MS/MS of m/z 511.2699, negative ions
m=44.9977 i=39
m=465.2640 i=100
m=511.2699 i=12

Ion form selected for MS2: [M+HCOO]-. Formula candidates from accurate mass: C25H34F4N4 (-0.6 ppm), C23H47O3PS2 (+2.7 ppm), C30H34N4O (-3.4 ppm), C18H40ClN8O2P (+3.6 ppm); 51 CHNOPSFCl formulas within 5 ppm. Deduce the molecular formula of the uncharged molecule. C30H34N4O. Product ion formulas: 465.2640 C30H33N4O-. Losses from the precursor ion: CH2O2 (formic acid from the adduct) to 465.2640. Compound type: Organoheterocyclic compounds > Diazinanes > Piperazines. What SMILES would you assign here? N#Cc1ccc(CNC(=O)CCCCCN2CCN(c3ccccc3-c3ccccc3)CC2)cc1. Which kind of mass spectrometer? Orbitrap ID-X. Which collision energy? NCE 15%.
